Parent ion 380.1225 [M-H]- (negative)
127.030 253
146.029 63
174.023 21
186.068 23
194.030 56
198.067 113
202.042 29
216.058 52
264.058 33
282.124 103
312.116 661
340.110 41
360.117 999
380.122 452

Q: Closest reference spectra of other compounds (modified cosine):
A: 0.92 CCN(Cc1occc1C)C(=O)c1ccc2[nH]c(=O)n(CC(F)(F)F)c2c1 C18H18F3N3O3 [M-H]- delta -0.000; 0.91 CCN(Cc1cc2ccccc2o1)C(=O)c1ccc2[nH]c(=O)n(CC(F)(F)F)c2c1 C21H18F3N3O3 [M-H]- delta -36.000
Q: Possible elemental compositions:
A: C18H18F3N3O3 (-0.7 ppm), C20H22ClF2NO2 (-2.5 ppm), C17H24N3O3PS (+5.7 ppm), C12H27Cl2F2N5S (-9.1 ppm); 117 CHNOPSFCl formulas within 10 ppm
Q: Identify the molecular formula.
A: C18H18F3N3O3
Q: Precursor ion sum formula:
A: C18H17F3N3O3-
Q: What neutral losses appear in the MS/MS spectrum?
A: FH (hydrogen fluoride) to 360.117
Q: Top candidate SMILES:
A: CCN(Cc1occc1C)C(=O)c1ccc2c(c1)[nH]c(=O)n2CC(F)(F)F
Q: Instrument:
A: Bruker timsTOF Pro 2
Q: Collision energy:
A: 20/40/60 eV combined
Q: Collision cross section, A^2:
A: 187.8
